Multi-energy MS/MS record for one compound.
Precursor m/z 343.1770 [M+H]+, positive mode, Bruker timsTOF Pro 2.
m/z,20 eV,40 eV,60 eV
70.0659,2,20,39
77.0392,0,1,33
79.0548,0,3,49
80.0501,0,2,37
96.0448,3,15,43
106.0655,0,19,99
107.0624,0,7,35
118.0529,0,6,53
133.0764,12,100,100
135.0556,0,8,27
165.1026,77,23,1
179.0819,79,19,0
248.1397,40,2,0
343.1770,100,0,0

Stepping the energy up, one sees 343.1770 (C18H23N4O3+) lose its lead to 133.0764 (C8H9N2+).
Q: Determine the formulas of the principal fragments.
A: 248.1397 C13H18N3O2+; 179.0819 C9H11N2O2+; 165.1026 C9H13N2O+; 135.0556 C7H7N2O+; 133.0764 C8H9N2+; 118.0529 C7H6N2+; 107.0624 C6H7N2+; 106.0655 C7H8N+
Q: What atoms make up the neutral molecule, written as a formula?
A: C18H22N4O3
Q: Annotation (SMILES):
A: O=C(c1c[nH]nc1C1CCOCC1)N1CCC(Oc2ccccn2)C1
Q: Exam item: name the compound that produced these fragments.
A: 2-({1-[3-(oxan-4-yl)-1H-pyrazole-4-carbonyl]pyrrolidin-3-yl}oxy)pyridine
